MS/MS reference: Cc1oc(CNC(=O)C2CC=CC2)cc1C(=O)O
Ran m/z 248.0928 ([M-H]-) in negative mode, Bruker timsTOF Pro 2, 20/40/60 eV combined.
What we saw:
- 248.0933;105 = C13H14NO4-
- 204.1025;61 = C12H14NO2-
- 110.0607;1000 = C6H8NO-
- 108.0456;51 = C6H6NO-
- 81.0211;65
